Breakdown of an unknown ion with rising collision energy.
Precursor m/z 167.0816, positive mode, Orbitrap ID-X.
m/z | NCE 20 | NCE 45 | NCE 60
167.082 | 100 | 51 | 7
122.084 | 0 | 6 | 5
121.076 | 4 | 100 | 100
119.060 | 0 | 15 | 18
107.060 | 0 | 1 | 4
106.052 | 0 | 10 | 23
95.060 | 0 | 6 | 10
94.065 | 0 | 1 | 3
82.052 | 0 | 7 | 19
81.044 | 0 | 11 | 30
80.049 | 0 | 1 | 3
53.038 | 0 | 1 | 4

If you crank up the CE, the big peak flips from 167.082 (C8H11N2O2+) to 121.076 (C7H9N2+).
ADDUCT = [M+H]+
FORMULA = C8H10N2O2
SMILES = O=C(O)C1CCn2ccnc2C1
